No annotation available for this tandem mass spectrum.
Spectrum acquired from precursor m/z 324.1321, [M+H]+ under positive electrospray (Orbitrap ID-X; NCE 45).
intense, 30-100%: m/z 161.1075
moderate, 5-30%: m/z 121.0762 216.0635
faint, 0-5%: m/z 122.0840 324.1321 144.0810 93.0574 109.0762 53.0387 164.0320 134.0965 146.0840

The [M+H]+ assignment implies a neutral mass of 324.1321 - 1.0073 = 323.1248 Da.
Of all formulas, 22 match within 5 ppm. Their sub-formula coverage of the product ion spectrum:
C16H16F3N3O +0.9 ppm, 100%
C14H13N9O +1.6 ppm, 100%
C11H14FN9O2 -1.9 ppm, 100%
C13H17F4N3O2 -2.7 ppm, 98%
C12H18N7O2P -3.5 ppm, 100%
Fragment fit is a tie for C16H16F3N3O and C14H13N9O. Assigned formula C16H16F3N3O (+0.9 ppm, RDBE 9).
Assign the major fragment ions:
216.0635 C10H9F3NO+, loss of C6H8N2
161.1075 C10H13N2+, loss of C6H4F3NO
122.0840 C7H10N2+, loss of C9H7F3NO
121.0762 C7H9N2+, loss of C9H8F3NO
Structural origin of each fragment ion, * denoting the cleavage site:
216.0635 *CCC(C*)Oc1ccc(C(F)(F)F)cn1
161.1075 *C1CCN(c2ccnc(C)c2)C1
The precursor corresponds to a C16H16F3N3O species with structure Cc1cc(N2CCC(Oc3ccc(C(F)(F)F)cn3)C2)ccn1.
